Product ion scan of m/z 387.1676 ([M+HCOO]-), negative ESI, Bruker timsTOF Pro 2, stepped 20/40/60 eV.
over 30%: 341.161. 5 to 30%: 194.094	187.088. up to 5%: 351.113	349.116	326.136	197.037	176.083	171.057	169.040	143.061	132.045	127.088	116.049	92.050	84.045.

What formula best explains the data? C18H22N4O3
Which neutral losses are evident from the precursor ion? CH2O2 (formic acid from the adduct) to 341.161
Assigned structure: COCc1c(C(=O)N2CC(C)C(C(N)=O)C2)cnn1-c1ccccc1
Q: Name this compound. (3S,4S)-1-[5-(methoxymethyl)-1-phenyl-1H-pyrazole-4-carbonyl]-4-methylpyrrolidine-3-carboxamide
